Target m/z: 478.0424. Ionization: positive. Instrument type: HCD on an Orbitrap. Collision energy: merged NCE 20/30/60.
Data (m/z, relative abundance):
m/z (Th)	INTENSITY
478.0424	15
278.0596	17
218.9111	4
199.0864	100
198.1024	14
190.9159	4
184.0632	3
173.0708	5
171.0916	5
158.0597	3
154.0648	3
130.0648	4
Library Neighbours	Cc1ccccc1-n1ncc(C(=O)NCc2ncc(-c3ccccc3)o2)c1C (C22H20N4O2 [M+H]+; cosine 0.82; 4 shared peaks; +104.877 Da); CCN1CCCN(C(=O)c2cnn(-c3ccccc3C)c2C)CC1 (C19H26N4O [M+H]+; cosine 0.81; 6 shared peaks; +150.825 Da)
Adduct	[M+H]+
Formula	C20H20BrN3O4S
Fragments	278.0596 C12H12N3O3S+, 199.0864 C12H11N2O+, 198.1024 C12H12N3+, 173.0708 C10H9N2O+, 171.0916 C11H11N2+
Smiles	CCOc1ccc(Br)cc1S(=O)(=O)NCCn1nc(-c2ccccc2)ccc1=O
